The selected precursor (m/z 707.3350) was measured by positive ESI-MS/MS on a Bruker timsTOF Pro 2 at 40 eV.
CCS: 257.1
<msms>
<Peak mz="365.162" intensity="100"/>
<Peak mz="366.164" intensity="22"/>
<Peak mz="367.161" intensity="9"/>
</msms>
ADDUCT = [2M+Na]+
NEUTRAL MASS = 342.1726
FORMULA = C15H26N4O3S
